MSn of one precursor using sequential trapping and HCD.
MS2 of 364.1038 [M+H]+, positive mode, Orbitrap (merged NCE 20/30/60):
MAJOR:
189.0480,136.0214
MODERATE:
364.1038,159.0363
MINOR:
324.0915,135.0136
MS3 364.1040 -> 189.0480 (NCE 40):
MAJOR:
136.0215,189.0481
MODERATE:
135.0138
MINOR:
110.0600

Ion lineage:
C16H16F2N5OS+ -(C6H7F2N3O)-> C10H9N2S+
Proposed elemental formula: C16H15F2N5OS
Structure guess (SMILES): Cn1ncc(C(=O)NCCc2nc(-c3ccccn3)cs2)c1C(F)F
